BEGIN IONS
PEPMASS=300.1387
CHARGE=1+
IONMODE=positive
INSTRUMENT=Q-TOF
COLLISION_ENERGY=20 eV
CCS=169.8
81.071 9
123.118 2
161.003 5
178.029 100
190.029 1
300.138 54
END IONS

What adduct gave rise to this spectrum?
[M+H]+
Mass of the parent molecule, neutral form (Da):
299.1304
Molecular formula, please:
C13H21N3O3S
Identify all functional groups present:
sulfonamide
Give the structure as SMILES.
Cc1onc(N)c1S(=O)(=O)NC(C1CCC1)C1CCC1
Name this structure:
3-amino-N-(dicyclobutylmethyl)-5-methyl-1,2-oxazole-4-sulfonamide
